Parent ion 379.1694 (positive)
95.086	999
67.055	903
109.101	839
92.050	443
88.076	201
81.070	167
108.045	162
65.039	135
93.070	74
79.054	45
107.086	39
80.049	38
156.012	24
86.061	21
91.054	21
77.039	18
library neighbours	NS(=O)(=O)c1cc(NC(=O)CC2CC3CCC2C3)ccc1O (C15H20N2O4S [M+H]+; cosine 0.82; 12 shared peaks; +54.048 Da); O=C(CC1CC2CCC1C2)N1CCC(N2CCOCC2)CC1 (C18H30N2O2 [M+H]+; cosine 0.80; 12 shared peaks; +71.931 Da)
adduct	[M+H]+
candidate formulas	C20H22N6S (-1.4 ppm), C19H26N2O4S (+2.1 ppm), C20H19FN6O (+4.5 ppm), C12H23FN8O3S (+6.2 ppm), C14H30ClF2N2O3P (-7.8 ppm); 94 CHNOPSFCl formulas within 10 ppm
formula	C19H26N2O4S
precursor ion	C19H27N2O4S+
rdbe	8
groups	amide, sulfonamide, benzene ring, morpholine
smiles	O=C(CC1CC2CCC1C2)Nc1ccccc1S(=O)(=O)N1CCOCC1
instrument	Bruker timsTOF Pro 2
collision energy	60 eV
ccs	185.7
